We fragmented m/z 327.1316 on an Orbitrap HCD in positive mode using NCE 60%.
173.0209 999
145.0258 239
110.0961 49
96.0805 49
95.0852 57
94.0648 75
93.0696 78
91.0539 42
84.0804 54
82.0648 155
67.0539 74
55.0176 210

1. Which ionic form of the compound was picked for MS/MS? [M+H]+
2. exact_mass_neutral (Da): 326.1242
3. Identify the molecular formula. C16H17F3N2O2
4. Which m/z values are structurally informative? 91.0539 = benzyl/tropylium; 84.0804 = tetrahydropyridinium (piperidine type)
5. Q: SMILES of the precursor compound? c1(C(F)F)cccc(C(=O)NC2CCC(=O)NC23CCC3)c1F
